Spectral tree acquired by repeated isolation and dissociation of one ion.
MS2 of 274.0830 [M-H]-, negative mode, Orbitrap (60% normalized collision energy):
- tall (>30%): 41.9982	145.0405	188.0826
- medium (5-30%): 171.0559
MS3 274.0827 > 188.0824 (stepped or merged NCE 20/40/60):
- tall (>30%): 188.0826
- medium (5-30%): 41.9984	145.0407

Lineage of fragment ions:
C13H12N3O4- -(C3H2O3)-> C10H10N3O-
1. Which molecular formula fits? C13H13N3O4
2. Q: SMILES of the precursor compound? CC(NC(=O)CC(=O)O)c1nc(=O)c2ccccc2[nH]1
